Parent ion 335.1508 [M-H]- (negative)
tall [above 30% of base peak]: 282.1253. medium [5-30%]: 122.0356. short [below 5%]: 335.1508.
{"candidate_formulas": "C19H20N4O2 (-1.6 ppm), C14H20F4N4O (+2.2 ppm), C13H25ClF4N2O (-3.2 ppm), C13H26Cl2N6 (-4.5 ppm), C19H25FO2S (+6.4 ppm); 43 CHNOPSFCl formulas within 10 ppm", "formula": "C19H20N4O2", "fragments": "282.1253 C16H16N3O2-; 122.0356 C5H4N3O-", "smiles": "Cc1cc(NC(=O)c2oc3c(C)ccc(C)c3c2C)n(CCC#N)n1", "instrument": "Bruker timsTOF Pro 2", "collision_energy": "20 eV", "ccs": "258.3"}
